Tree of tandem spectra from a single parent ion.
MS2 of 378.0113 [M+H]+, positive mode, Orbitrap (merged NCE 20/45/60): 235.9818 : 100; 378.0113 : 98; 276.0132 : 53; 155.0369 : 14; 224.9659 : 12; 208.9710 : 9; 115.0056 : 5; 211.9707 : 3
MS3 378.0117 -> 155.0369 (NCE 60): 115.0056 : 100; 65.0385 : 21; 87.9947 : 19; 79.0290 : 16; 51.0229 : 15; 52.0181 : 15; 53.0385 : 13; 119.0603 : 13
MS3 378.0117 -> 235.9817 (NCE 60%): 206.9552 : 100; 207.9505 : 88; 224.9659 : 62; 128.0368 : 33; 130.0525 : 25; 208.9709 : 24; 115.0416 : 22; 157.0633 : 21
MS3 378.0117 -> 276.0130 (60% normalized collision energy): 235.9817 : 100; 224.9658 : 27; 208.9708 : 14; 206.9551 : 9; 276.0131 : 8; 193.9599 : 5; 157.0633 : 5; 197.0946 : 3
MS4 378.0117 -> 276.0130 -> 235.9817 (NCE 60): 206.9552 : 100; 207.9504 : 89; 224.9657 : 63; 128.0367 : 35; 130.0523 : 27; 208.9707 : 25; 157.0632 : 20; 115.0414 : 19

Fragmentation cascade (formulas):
C15H14BrClN5+ -(C8H6BrN3)-> C7H8ClN2+
C15H14BrClN5+ -(C6H7ClN2)-> C9H7BrN3+
C15H14BrClN5+ -(C3H3ClN2)-> C12H11BrN3+ -(C3H4)-> C9H7BrN3+
formula	C15H13BrClN5
smiles	c12cnc(N3CC(Cn4cc(Cl)cn4)C3)nc1ccc(Br)c2
